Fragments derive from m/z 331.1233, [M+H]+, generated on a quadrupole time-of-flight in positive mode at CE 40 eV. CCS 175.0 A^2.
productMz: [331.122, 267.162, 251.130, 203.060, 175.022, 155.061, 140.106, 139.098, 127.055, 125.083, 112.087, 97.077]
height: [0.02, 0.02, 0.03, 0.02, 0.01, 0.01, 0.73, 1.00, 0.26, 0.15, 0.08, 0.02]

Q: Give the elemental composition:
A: C16H18N4O2S
Q: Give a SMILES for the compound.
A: CC(C)c1nc(NS(=O)(=O)c2cccc3ccccc23)n(C)n1
